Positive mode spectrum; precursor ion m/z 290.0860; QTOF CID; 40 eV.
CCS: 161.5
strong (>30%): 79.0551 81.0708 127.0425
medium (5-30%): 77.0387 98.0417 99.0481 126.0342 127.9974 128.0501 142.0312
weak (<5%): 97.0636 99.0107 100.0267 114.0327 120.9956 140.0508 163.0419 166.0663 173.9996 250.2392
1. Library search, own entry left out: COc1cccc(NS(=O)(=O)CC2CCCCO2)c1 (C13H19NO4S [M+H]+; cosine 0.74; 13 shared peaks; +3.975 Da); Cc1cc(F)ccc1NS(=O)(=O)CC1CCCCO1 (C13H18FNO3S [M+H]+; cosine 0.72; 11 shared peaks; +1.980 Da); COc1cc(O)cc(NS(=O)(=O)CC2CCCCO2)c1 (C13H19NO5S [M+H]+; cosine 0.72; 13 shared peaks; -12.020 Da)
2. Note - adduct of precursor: [M+H]+
3. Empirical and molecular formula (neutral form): C12H16FNO4S
4. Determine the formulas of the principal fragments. 163.0419 C6H11O3S+; 142.0312 C6H8NOS+; 128.0501 C6H7FNO+; 120.9956 C3H5O3S+; 99.0481 C5H6FN+; 98.0417 C5H5FN+; 81.0708 C6H9+; 77.0387 C6H5+
5. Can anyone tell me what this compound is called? N-(3-fluoro-5-hydroxyphenyl)-1-(oxan-2-yl)methanesulfonamide
6. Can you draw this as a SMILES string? O=S(=O)(CC1CCCCO1)Nc1cc(O)cc(F)c1
